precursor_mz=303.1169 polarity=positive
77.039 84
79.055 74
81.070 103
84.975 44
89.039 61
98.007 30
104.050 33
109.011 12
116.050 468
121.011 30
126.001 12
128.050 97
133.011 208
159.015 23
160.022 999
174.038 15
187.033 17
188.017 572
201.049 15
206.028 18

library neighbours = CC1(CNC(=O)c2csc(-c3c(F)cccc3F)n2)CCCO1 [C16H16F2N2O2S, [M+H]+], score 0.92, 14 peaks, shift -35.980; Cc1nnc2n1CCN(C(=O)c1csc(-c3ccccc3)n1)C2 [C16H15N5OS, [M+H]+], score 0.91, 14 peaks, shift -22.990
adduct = [M+H]+
neutral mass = 302.1089
candidate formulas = C16H18N2O2S (+2.4 ppm), C14H20FO4P (+4.3 ppm), C17H19O3P (+8.1 ppm); 48 CHNOPSFCl formulas within 10 ppm
formula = C16H18N2O2S
diagnostic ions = 77.039 = phenyl
smiles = CC1(C)CC(NC(=O)c2csc(-c3ccccc3)n2)CO1
instrument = Bruker timsTOF Pro 2
collision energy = 60 eV
ccs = 172.5
